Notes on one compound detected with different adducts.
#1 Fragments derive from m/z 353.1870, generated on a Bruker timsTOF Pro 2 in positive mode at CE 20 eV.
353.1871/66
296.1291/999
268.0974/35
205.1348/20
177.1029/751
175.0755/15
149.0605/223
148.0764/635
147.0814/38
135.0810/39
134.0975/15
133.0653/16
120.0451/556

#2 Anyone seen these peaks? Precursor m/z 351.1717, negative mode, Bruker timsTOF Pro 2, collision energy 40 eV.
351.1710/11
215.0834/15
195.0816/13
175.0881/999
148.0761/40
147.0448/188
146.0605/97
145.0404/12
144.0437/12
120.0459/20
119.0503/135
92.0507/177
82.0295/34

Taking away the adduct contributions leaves 352.1797 from 353.1870 as [M+H]+, 352.1790 from 351.1717 as [M-H]-.
1. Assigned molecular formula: C21H24N2O3
2. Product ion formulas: from the [M+H]+ precursor, 296.1291 C18H18NO3+, 177.1029 C10H13N2O+, 149.0605 C9H9O2+, 148.0764 C9H10NO+, 120.0451 C7H6NO+
3. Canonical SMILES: CCOc1ccccc1CCC(=O)Nc1cccc(C(=O)NC2CC2)c1
4. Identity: N-cyclopropyl-3-[3-(2-ethoxyphenyl)propanamido]benzamide
